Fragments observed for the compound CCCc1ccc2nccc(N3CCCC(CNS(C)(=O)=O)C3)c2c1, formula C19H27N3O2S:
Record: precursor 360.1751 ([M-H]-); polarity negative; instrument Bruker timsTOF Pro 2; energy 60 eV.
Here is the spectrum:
mass:
63.962 78.973 78.986 91.980 93.996 156.068 185.107 185.111
relative abundance:
816 257 389 96 1000 57 180 74
Collision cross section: 186.7
